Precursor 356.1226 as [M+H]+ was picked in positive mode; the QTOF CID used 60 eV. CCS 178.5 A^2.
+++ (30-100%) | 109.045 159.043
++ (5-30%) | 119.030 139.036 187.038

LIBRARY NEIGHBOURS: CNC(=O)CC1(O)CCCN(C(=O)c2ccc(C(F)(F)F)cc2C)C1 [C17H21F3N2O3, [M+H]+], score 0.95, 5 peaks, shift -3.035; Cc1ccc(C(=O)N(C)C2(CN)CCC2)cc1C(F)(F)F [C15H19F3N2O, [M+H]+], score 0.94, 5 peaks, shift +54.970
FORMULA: C16H16F3N3O3
SMILES: Cc1cc(C(F)(F)F)ccc1C(=O)NC1COCC1Oc1cn[nH]c1
